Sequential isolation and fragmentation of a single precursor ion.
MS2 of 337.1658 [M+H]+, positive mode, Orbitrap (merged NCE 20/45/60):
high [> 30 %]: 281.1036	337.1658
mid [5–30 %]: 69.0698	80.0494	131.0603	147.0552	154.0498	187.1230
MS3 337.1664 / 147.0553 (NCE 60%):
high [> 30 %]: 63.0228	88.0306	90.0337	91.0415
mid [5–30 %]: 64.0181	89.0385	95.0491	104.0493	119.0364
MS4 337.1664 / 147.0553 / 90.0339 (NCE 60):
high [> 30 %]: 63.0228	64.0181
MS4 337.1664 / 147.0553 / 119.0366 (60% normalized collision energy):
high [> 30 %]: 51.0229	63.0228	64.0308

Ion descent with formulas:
C19H21N4O2+, minus C11H14N2O gives C8H7N2O+, minus C2H3NO gives C6H4N+
C19H21N4O2+, minus C11H14N2O gives C8H7N2O+, minus CH2N gives C7H5NO+
formula: C19H20N4O2
smiles: c1cc(N2CCCCC2)ccc1-c1noc(-c2cc(C3CC3)on2)n1
